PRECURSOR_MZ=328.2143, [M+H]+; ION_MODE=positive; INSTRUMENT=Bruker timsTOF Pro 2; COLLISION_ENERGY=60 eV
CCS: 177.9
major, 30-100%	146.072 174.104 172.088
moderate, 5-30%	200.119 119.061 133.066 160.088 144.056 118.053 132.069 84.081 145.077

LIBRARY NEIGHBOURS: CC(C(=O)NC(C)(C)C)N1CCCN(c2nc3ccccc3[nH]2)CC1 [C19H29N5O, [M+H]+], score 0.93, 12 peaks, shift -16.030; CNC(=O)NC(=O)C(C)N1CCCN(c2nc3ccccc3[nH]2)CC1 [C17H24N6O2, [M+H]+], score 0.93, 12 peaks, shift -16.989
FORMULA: C18H25N5O
FRAGMENTS: 200.119 C12H14N3+, 174.104 C10H12N3+, 172.088 C10H10N3+, 146.072 C8H8N3+, 119.061 C7H7N2+
SMILES: CC(C(=O)NC1CC1)N1CCCN(c2nc3ccccc3[nH]2)CC1
NAME: 2-[4-(1H-1,3-benzodiazol-2-yl)-1,4-diazepan-1-yl]-N-cyclopropylpropanamide
